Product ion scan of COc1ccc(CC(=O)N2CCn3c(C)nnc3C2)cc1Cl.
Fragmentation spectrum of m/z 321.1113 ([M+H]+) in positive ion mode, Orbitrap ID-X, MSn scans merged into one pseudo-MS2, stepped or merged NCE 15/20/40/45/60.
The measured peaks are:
Peak m/z: 42.034 44.049 51.023 77.038 84.055 96.055 105.033 111.079 114.066 139.098 155.026 321.111
INTENSITY: 2 13 3 2 3 4 3 2 20 14 41 100
label: [C2H4N+] [C2H6N+] - [C6H5+] [C3H6N3+] [C4H6N3+] [C7H5O+] [C5H9N3+] - [C6H11N4+] [C8H8ClO+] [C15H18ClN4O2+]
